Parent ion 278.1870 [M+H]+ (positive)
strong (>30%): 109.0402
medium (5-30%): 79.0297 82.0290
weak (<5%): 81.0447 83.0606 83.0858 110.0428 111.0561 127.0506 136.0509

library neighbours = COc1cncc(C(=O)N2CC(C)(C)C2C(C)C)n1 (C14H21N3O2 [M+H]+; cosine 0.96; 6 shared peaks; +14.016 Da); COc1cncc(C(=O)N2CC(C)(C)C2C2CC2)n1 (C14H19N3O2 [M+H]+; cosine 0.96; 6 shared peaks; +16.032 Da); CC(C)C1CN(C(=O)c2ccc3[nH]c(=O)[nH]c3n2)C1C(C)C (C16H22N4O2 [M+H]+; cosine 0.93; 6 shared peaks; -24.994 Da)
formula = C15H23N3O2
precursor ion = C15H24N3O2+
fragments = 109.0402 C5H5N2O+, 82.0290 C4H4NO+, 79.0297 C4H3N2+
smiles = c1ncc(C(=O)N(C(C)C)C2CCCCC2)nc1OC
instrument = Bruker timsTOF Pro 2
collision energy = 60 eV
ccs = 240.2
